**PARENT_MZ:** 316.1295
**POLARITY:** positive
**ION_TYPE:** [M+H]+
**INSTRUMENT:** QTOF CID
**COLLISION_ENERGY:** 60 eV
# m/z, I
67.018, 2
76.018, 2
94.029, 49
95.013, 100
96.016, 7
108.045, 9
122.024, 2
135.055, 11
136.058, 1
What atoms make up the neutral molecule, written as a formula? C16H17N3O4. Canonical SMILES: CNC(=O)c1cc(OC2CCN(C(=O)c3ccco3)C2)ccn1. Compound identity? 4-{[1-(furan-2-carbonyl)pyrrolidin-3-yl]oxy}-N-methylpyridine-2-carboxamide.
